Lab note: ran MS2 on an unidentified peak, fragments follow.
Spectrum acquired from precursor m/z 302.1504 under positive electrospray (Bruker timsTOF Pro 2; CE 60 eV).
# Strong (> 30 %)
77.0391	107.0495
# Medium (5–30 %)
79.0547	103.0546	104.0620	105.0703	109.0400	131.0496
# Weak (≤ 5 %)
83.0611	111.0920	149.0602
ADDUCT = [M+H]+
NEUTRAL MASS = 301.1426
FRAGMENTS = 131.0496 C9H7O+; 109.0400 C5H5N2O+; 107.0495 C7H7O+; 105.0703 C8H9+; 104.0620 C8H8+; 103.0546 C8H7+; 79.0547 C6H7+; 77.0391 C6H5+
DIAGNOSTIC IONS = 77.0391 = phenyl
FORMULA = C16H19N3O3
SMILES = c1cc(CC(=O)O)ccc1CNC(=O)c1cc(C)nn1CC
